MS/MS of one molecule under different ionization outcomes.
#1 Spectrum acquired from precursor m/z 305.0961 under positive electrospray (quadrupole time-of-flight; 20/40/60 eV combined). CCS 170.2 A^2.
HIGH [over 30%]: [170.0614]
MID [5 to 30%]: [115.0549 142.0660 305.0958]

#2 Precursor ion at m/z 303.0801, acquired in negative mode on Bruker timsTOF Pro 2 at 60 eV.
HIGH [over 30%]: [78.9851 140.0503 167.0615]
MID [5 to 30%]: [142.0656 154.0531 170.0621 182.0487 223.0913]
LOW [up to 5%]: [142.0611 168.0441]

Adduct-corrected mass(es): 304.0888 from 305.0961 as [M+H]+; 304.0874 from 303.0801 as [M-H]-.
Formula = C15H16N2O3S
Fragments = from the [M-H]- precursor, 182.0487 C11H6N2O-; 170.0621 C11H8NO-; 167.0615 C11H7N2-; 140.0503 C10H6N-; 78.9851 CH3O2S-
Smiles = CS(=O)(=O)C1CN(C(=O)c2c[nH]cc2-c2ccccc2)C1
